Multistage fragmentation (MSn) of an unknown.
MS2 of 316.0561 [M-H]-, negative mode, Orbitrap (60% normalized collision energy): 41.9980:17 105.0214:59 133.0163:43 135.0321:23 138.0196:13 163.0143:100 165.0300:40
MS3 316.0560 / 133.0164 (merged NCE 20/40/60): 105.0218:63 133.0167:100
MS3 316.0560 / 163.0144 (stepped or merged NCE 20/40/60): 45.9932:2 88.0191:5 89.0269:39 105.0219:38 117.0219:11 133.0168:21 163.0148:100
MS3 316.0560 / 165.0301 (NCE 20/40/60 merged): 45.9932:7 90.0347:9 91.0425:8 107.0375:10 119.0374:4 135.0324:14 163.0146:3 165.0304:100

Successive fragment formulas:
C14H10N3O6-, minus C7H7N2O4 gives C7H3NO2-
C14H10N3O6-, minus C7H7NO3 gives C7H3N2O3-
C14H10N3O6-, minus C7H5NO3 gives C7H5N2O3-
1. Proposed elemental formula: C14H11N3O6
2. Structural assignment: c1(C(=O)NN=Cc2ccc(O)c([N+](=O)[O-])c2)cc(O)cc(O)c1
3. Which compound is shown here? Neuraminidase-IN-1
